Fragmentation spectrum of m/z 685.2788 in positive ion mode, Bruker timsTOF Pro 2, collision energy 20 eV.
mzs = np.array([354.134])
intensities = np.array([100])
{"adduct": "[2M+Na]+", "formula": "C16H18FN5O2"}
